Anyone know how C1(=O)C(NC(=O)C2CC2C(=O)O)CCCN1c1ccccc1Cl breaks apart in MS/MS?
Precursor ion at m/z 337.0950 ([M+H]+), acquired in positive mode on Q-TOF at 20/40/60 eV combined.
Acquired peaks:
70.065,"12"(C4H8N+)  85.029,"4"(C4H5O2+)  111.000,"7"(C6H4Cl+)  113.023,"15"(C5H5O3+)
130.065,"4"(C9H8N+)  138.011,"22"(C7H5ClN+)  140.026,"15"(C7H7ClN+)  144.081,"4"(C10H10N+)
145.088,"4"  180.058,"100"(C10H11ClN+)  207.068,"6"(C11H12ClN2+)  208.052,"8"(C11H11ClNO+)
225.079,"37"(C11H14ClN2O+)  319.085,"72"(C16H16ClN2O3+)  337.095,"37"(C16H18ClN2O4+)
CCS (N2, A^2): 179.0
